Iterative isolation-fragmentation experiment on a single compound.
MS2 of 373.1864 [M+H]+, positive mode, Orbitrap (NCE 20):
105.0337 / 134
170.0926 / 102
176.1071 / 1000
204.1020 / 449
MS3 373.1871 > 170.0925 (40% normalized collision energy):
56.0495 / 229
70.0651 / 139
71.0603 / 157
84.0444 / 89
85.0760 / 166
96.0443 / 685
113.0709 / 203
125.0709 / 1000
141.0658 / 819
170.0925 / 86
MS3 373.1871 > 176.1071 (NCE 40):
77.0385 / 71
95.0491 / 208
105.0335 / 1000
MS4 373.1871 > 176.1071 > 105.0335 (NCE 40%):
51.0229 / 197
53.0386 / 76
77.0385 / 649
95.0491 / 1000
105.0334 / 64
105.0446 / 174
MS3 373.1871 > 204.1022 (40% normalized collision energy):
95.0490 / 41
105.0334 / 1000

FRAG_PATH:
C19H25N4O4+ -(C12H13NO2)-> C7H12N3O2+
C19H25N4O4+ -(C8H11N3O3)-> C11H14NO+ -(C4H9N)-> C7H5O+
C19H25N4O4+ -(C7H11N3O2)-> C12H14NO2+
Formula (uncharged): C19H24N4O4
2D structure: CC(C)C(NC(=O)c1ccccc1)C(=O)NCc1cc(=O)n(C)c(=O)n1C
